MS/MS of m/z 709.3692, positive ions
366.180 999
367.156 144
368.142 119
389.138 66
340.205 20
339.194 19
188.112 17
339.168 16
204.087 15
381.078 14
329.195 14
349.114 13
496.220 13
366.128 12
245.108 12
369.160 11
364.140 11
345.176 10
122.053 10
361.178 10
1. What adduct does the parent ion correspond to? [2M+Na]+
2. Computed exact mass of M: 343.1896
3. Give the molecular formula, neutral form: C19H25N3O3
4. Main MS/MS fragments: 366.180 C19H25N3NaO3+
5. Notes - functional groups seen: amide, piperazine, furan
6. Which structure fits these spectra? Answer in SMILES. Cc1cc(C(=O)N2CCN(C(=O)c3cccn3C(C)C)CC2)c(C)o1
7. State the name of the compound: 1-(2,5-dimethylfuran-3-carbonyl)-4-[1-(propan-2-yl)-1H-pyrrole-2-carbonyl]piperazine
8. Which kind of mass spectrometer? Bruker timsTOF Pro 2
9. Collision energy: stepped 20/40/60 eV
10. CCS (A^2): 258.4
